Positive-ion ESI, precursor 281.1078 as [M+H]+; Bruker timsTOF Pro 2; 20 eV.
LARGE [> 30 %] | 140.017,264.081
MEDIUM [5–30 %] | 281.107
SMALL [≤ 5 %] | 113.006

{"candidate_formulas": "C20H12N2 (+1.7 ppm), C12H16N4O2S (+4.0 ppm), C14H14F2N2O2 (-6.5 ppm), C6H16ClF3N6O (-7.5 ppm); 32 CHNOPSFCl formulas within 10 ppm", "formula": "C12H16N4O2S", "smiles": "CC(C)(C)c1nnc(NCc2cc(C(N)=O)cs2)o1"}
